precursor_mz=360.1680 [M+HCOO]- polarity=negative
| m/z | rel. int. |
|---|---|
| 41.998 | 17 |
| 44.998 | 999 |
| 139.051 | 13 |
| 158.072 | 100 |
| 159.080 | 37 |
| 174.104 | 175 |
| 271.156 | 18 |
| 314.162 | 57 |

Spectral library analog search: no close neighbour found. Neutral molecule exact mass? 315.1695. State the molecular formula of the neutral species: C16H21N5O2. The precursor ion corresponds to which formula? C17H22N5O4-. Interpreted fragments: 314.162 C16H20N5O2-; 174.104 C10H12N3-; 158.072 C9H8N3-. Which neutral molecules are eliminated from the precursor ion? CH2O2 (formic acid from the adduct) to 314.162. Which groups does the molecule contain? amide, pyrrolidine, imidazole. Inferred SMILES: CC(C)(C)c1cn2nc(C(=O)N3CCCC3C(N)=O)ccc2n1. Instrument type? Orbitrap ID-X, MSn scans merged into one pseudo-MS2. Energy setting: stepped or merged NCE 15/20/40/60.
